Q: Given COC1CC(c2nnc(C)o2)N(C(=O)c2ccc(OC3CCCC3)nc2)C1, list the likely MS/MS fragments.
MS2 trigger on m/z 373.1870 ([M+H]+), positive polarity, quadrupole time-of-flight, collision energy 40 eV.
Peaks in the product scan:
Major: [100.076 [C5H10NO+], 122.024 [C6H4NO2+]]
Moderate: [68.050 [C4H6N+], 94.029 [C5H4NO+]]
Minor: [85.040 [C3H5N2O+], 184.109 [C8H14N3O2+]]
